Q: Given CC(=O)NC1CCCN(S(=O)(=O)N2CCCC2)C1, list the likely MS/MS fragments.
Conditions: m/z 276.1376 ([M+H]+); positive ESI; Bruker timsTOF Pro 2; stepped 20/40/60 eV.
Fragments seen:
• x = 163.0543 | intensity = 100
• x = 205.0647 | intensity = 82
• x = 72.0809 | intensity = 27
• x = 276.1383 | intensity = 25
• x = 70.0651 | intensity = 16
• x = 84.0807 | intensity = 15
• x = 234.1272 | intensity = 12
• x = 217.1010 | intensity = 10
• x = 164.0530 | intensity = 10
• x = 82.0653 | intensity = 10
• x = 134.0274 | intensity = 8
• x = 97.0766 | intensity = 6
